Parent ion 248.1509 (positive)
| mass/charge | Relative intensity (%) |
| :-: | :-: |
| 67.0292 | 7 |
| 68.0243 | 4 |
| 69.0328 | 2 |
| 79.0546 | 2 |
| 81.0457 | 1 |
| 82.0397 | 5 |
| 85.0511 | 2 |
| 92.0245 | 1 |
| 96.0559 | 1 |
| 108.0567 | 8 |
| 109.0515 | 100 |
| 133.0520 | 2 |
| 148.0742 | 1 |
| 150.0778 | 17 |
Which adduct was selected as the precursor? [M+H]+
Monoisotopic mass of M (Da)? 247.1433
Neutral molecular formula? C12H17N5O
Write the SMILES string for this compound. Cc1cc(NC(C)C2CCCO2)n2ncnc2n1
Which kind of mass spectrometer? Bruker timsTOF Pro 2
Energy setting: 60 eV
CCS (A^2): 156.8
